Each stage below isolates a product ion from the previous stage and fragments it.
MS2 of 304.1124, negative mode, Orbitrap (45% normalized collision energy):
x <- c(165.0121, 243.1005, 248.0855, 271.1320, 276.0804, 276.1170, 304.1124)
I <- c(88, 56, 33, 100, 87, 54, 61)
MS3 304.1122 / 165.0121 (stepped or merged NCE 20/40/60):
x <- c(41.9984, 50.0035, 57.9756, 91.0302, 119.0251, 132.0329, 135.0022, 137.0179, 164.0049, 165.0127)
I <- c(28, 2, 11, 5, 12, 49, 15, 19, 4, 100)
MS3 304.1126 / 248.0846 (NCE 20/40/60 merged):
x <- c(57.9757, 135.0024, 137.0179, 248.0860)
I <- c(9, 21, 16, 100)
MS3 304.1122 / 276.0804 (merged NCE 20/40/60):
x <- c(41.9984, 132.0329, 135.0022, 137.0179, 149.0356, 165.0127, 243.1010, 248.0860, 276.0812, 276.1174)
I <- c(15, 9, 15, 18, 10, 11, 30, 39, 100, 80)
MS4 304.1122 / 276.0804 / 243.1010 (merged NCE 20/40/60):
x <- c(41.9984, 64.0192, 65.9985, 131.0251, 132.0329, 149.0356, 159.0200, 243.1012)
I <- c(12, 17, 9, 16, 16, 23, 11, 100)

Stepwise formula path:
C15H18N3O2S-, minus C8H13NO gives C7H5N2OS-
C15H18N3O2S-, minus C2H4 gives C13H14N3O2S-, minus HS gives C13H13N3O2-
ADDUCT	[M-H]-
FORMULA	C15H19N3O2S
SMILES	c1c(C(=O)NCC2(CC)CCC2)cnc2c1NC(=O)CS2
